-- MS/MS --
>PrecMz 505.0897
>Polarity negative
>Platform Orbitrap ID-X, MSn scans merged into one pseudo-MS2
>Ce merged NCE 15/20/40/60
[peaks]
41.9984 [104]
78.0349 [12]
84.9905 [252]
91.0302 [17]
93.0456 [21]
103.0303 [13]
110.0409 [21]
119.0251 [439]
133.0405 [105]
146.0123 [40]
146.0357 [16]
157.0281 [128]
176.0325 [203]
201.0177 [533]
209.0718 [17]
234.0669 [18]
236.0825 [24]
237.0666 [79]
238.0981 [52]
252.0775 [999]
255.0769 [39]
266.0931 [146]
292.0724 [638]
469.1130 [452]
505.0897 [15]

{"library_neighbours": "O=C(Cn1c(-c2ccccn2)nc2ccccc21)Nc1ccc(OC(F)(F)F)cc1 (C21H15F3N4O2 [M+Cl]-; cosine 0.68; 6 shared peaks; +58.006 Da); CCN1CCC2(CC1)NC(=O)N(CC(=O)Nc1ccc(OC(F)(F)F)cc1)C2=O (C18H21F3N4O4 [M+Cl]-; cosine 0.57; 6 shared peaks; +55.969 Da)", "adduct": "[M+Cl]-", "candidate_formulas": "C23H17F3N4O4 (+0.2 ppm), C15H19ClF4N8O3 (-0.4 ppm), C13H18F4N10O3S (-3.7 ppm); 199 CHNOPSFCl formulas within 5 ppm", "formula": "C23H17F3N4O4", "fragments": "469.1130 C23H16F3N4O4-, 201.0177 C9H4F3O2-, 84.9905 CF3O-", "neutral_losses": "ClH (hydrogen chloride) to 469.1130", "diagnostic_ions": "41.9984 = cyanate", "name": "2-{3-benzyl-2,4-dioxo-1H,2H,3H,4H-pyrido[3,2-d]pyrimidin-1-yl}-N-[4-(trifluoromethoxy)phenyl]acetamide", "smiles": "c1(NC(=O)Cn2c(=O)n(Cc3ccccc3)c(=O)c3ncccc32)ccc(OC(F)(F)F)cc1"}
